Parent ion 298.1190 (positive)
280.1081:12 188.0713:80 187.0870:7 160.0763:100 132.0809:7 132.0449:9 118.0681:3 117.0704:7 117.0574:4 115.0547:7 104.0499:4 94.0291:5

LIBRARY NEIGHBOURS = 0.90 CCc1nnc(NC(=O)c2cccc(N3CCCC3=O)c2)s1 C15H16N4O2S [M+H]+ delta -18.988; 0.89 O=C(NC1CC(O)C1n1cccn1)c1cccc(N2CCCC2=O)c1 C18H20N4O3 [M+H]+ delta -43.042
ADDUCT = [M+H]+
NEUTRAL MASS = 297.1113
CANDIDATE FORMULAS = C9H15N9OS (-1.0 ppm), C16H15N3O3 (+1.3 ppm), C14H20NO4P (-4.3 ppm), C9H20FN5OS2 (+8.1 ppm), C14H14F3N3O (+9.5 ppm); 32 CHNOPSFCl formulas within 10 ppm
FORMULA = C16H15N3O3
PRECURSOR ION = C16H16N3O3+
FRAGMENTS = 280.1081 C16H14N3O2+, 188.0713 C11H10NO2+, 160.0763 C10H10NO+, 132.0809 C9H10N+, 132.0449 C8H6NO+
SMILES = O=C(Nc1ncccc1O)c1cccc(N2CCCC2=O)c1
INSTRUMENT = Bruker timsTOF Pro 2
COLLISION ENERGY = 40 eV
CCS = 169.8
